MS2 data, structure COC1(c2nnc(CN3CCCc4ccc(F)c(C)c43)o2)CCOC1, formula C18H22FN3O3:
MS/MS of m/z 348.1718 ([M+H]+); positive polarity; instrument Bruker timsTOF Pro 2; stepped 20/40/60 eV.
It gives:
Dominant [30-100%] at m/z 178.103 [C11H13FN+].
Intermediate [5-30%] at m/z 150.071 [C9H9FN+] 162.072 [C10H9FN+] 163.079 [C10H10FN+].
Minor [0-5%] at m/z 135.049 [C8H6FN+] 148.056 [C9H7FN+] 149.064 [C9H8FN+] 165.095 [C10H12FN+] 348.172 [C18H23FN3O3+].
